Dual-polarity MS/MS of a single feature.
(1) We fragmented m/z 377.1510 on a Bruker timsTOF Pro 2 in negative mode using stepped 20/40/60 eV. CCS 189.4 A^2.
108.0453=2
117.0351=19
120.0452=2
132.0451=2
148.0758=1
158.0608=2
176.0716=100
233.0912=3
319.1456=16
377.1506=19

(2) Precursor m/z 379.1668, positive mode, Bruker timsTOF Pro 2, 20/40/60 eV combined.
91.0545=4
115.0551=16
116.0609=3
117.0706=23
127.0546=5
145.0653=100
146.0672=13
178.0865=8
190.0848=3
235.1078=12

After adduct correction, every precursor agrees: 378.1583 from 377.1510 as [M-H]-; 378.1595 from 379.1668 as [M+H]+.
Give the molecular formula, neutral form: C22H22N2O4. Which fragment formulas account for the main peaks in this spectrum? from the [M+H]+ precursor, 235.1078 C12H15N2O3+, 178.0865 C10H12NO2+, 145.0653 C10H9O+, 117.0706 C9H9+, 115.0551 C9H7+. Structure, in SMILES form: C1CCC(=O)N1c1cccc(OCC(=O)NC(C)c2cc3ccccc3o2)c1.
